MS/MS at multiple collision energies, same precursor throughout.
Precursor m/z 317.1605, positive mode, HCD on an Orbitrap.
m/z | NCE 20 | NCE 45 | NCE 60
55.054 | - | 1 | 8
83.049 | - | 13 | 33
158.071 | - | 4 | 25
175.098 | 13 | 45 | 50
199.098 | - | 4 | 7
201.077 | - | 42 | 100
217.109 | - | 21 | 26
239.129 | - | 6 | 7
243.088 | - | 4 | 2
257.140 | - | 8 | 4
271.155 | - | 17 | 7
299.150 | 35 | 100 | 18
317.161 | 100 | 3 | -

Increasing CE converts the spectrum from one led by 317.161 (C16H21N4O3+) to one led by 201.077 (C10H9N4O+).
ADDUCT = [M+H]+
FORMULA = C16H20N4O3
SMILES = Cn1cnnc1-c1cccc(NC(=O)CC(C)(C)CC(=O)O)c1
